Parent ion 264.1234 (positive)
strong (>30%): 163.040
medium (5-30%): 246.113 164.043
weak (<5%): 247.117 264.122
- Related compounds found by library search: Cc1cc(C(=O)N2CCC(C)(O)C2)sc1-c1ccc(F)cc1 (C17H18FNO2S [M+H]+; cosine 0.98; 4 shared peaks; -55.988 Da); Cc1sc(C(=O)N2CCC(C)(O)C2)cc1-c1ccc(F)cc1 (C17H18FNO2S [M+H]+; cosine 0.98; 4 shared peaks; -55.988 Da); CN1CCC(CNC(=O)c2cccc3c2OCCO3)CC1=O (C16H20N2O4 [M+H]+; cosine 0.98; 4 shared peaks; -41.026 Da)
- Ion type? [M+H]+
- Best-fit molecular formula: C14H17NO4
- Deduce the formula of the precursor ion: C14H18NO4+
- Can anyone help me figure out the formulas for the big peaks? 246.113 C14H16NO3+; 163.040 C9H7O3+
- Present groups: amide, alcohol, benzene ring
- Which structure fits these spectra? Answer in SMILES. C1COc2c(cccc2C(=O)NC2CC(C)(O)C2)O1
- Name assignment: N-[(1r,3s)-3-hydroxy-3-methylcyclobutyl]-2,3-dihydro-1,4-benzodioxine-5-carboxamide
- Instrument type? Bruker timsTOF Pro 2
- Energy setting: 20 eV
- CCS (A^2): 158.2
